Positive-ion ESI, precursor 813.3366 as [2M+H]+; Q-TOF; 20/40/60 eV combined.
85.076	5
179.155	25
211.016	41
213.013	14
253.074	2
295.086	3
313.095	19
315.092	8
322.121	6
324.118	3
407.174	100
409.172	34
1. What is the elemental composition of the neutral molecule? C21H27ClN2O4
2. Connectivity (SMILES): CC(=O)N1CCN(C(=O)c2cc(Cl)c3c(c2)OCCCO3)CC12CCCCC2
3. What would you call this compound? 1-[4-(9-chloro-3,4-dihydro-2H-1,5-benzodioxepine-7-carbonyl)-1,4-diazaspiro[5.5]undecan-1-yl]ethan-1-one
